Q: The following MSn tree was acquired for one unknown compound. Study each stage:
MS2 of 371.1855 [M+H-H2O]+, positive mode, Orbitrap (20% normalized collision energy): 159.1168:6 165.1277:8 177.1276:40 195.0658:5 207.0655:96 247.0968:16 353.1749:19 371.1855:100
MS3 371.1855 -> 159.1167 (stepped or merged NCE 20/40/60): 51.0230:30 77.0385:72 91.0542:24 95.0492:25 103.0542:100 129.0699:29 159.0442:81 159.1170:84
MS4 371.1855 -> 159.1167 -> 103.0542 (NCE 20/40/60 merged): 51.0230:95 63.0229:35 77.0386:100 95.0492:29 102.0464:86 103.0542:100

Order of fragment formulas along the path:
C22H27O5+ -(C10H12O5)-> C12H15+ -(C4H8)-> C8H7+
Q: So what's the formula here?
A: C22H28O6
Q: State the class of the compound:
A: Prenol lipids / Terpene lactones
Q: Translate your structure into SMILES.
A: Cc1c2c(c(O)c(CC=C(C)CCC=C(C)CCC(=O)O)c1OC)C(=O)OC2
Q: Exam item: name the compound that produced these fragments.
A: Mycophenolic acid IV
